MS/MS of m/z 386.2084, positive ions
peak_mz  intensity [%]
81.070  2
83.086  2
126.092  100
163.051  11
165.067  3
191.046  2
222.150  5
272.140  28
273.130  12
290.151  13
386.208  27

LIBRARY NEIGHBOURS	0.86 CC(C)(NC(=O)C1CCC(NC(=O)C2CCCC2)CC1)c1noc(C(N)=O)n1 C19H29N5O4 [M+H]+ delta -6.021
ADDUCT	[M+H]+
FORMULA	C21H27N3O4
FRAGMENTS	290.151 C15H20N3O3+, 272.140 C15H18N3O2+, 126.092 C7H12NO+
SMILES	Cn1c(=O)oc2cc(NC(=O)C3CCC(NC(=O)C4CCCC4)CC3)ccc21
INSTRUMENT	Bruker timsTOF Pro 2
COLLISION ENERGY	stepped 20/40/60 eV
CCS	203.4
